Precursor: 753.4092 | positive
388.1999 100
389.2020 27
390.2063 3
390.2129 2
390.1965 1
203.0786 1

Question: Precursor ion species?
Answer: [2M+Na]+
Question: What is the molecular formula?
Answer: C22H27N3O2
Question: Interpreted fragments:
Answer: 388.1999 C22H27N3NaO2+
Question: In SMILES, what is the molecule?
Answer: CC(C)(C)c1ccc(NC(=O)C2CCN(C(=O)c3ccccn3)CC2)cc1
Question: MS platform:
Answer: Bruker timsTOF Pro 2
Question: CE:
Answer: 60 eV
Question: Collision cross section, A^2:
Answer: 276.1
